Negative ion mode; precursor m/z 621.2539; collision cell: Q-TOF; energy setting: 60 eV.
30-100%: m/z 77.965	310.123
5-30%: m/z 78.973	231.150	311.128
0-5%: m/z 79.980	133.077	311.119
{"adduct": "[2M-H]-", "neutral_mass": "311.1304", "formula": "C14H21N3O3S", "fragments": "310.123 C14H20N3O3S-; 231.150 C14H19N2O-; 77.965 NO2S-", "rdbe": "6", "smiles": "O=S(N)(=O)N1CCc2ccc(NC(=O)C(CC)CC)cc21"}
